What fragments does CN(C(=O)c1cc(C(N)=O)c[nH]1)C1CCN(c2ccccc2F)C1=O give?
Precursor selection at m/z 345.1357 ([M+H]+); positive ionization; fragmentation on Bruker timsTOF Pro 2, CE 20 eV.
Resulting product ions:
124.0565:7
131.0483:7
131.0519:4
181.1153:3
209.1084:100
328.1101:26
328.1338:5
345.1382:8
CCS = 262.3
